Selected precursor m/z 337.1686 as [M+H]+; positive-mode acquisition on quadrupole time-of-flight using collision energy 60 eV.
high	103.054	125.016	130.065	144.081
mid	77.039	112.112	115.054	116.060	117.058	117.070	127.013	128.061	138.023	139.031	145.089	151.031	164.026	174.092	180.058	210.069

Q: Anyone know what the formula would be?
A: C18H25ClN2O2
Q: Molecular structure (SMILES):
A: O=C(CN1CCOC(c2ccc(Cl)cc2)C1)N1CCCCCC1
